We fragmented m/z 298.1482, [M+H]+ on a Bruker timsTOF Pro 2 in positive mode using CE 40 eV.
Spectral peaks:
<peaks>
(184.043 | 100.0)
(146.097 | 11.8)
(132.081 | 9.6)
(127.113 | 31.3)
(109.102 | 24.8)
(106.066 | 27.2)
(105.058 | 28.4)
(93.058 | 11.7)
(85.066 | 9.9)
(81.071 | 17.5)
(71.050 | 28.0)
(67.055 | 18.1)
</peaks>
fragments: 184.043 C8H10NO2S+, 127.113 C8H15O+, 106.066 C7H8N+, 105.058 C7H7N+, 71.050 C4H7O+
formula: C15H23NO3S
smiles: CS(=O)(=O)c1ccc(NCCCC2CCCCO2)cc1
name: 4-methanesulfonyl-N-[3-(oxan-2-yl)propyl]aniline
